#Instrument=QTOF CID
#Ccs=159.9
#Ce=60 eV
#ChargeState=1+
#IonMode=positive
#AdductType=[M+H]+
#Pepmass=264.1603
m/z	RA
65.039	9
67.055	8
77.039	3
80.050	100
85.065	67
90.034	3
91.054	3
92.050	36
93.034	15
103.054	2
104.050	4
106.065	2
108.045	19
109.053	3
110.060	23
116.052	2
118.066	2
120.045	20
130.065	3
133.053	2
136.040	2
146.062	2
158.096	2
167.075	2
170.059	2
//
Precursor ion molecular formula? C15H22NO3+. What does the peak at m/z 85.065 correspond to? C5H9O+. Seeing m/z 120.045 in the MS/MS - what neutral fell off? C8H16O2. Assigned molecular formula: C15H21NO3. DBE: 6. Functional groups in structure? amide, benzene ring. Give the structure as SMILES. CC(C)Oc1ccccc1NC(=O)C1OCCC1C.
